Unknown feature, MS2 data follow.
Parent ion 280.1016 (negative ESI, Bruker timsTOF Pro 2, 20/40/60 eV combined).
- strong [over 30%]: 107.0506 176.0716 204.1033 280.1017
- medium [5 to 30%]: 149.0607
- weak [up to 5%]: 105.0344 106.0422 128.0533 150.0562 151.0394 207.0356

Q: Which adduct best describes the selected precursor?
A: [M-H]-
Q: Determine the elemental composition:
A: C14H19NO3S
Q: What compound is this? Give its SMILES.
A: Cc1ccc(O)c(C(=O)N2CCS(=O)CCC2C)c1
